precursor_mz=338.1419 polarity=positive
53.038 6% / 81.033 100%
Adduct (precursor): [M+H]+. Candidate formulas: C20H20ClN3 (+0.1 ppm), C15H25F2NOS2 (+0.2 ppm), C17H23NO4S (-0.5 ppm), C11H22F3NO7 (-0.6 ppm); 25 CHNOPSFCl formulas within 5 ppm. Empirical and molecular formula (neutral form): C17H23NO4S. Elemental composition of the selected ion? C17H24NO4S+. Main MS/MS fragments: 81.033 C5H5O+, 53.038 C4H5+. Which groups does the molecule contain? sulfonamide, benzene ring, furan. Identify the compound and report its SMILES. CCCCOc1cc(C)c(C)cc1S(=O)(=O)NCc1ccco1. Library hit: [(2-butoxy-4,5-dimethylphenyl)sulfonyl](2-furylmethyl)amine. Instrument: Orbitrap ID-X. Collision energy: 30% (normalized).
